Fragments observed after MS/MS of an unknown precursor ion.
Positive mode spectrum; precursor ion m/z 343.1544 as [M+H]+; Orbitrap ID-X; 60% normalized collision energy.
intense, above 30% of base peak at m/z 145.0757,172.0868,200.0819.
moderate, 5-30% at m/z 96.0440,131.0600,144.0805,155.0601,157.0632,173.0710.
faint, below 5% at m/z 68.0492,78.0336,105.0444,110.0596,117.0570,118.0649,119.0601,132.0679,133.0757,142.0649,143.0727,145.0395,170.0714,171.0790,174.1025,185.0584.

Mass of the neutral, [M+H]+ basis: 343.1544 - 1.0073 = 342.1471 Da
Formula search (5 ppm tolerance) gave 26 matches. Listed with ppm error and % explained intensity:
C11H16F2N10O -1.6 ppm, 100%
C21H18N4O -2.7 ppm, 100%
C13H20ClFN8 -3.6 ppm, 84%
C15H23ClN4O3 +3.7 ppm, 72%
C14H23N4O4P +4.2 ppm, 92%
Fragment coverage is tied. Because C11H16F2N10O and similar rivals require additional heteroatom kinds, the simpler C21H18N4O is chosen (-2.7 ppm; RDBE 15).
Assigned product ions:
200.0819 C11H10N3O+, loss of C10H9N
172.0868 C10H10N3+, loss of C11H9NO
171.0790 C10H9N3+, loss of C11H10NO
157.0632 C9H7N3+, loss of C12H12NO
155.0601 C10H7N2+, loss of C11H12N2O
144.0805 C10H10N+, loss of C11H9N3O
143.0727 C10H9N+, loss of C11H10N3O
105.0444 C6H5N2+, loss of C15H14N2O
78.0336 C5H4N+, loss of C16H15N3O
Annotated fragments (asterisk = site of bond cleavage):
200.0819 *C(=O)c1cnn(-c2ccccn2)c1CC
172.0868 *c1cnn(-c2ccccn2)c1CC
171.0790 *c1cnn(-c2ccccn2)c1CC
157.0632 *Cc1c(*)cnn1-c1ccccn1
Assigned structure CCc1c(C(=O)Nc2cccc3ccccc23)cnn1-c1ccccn1; molecular formula C21H18N4O.
